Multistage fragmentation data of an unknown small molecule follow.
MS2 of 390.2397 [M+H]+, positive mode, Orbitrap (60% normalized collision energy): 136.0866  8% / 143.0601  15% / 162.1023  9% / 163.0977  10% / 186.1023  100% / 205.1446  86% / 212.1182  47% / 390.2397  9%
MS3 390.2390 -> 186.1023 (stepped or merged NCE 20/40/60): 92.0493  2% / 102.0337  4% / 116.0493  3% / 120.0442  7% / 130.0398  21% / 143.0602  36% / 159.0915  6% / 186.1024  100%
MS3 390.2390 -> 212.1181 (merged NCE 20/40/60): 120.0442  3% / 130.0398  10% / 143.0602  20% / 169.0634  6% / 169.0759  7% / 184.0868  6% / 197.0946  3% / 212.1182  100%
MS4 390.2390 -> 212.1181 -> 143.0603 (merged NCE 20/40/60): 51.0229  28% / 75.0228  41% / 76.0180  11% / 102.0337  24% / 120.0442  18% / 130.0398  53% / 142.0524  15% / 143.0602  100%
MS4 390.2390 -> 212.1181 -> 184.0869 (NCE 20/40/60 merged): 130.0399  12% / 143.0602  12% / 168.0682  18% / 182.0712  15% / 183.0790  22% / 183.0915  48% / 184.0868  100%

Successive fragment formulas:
C22H28N7+ -(C11H16N4)-> C11H12N3+
C22H28N7+ -(C9H14N4)-> C13H14N3+ -(C4H7N)-> C9H7N2+
C22H28N7+ -(C9H14N4)-> C13H14N3+ -(C2H4)-> C11H10N3+
1. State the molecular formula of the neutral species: C22H27N7
2. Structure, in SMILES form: Cc1cc(N2CCN(c3nc4ccccc4nc3C)CC2)nc(N2CCCC2)n1
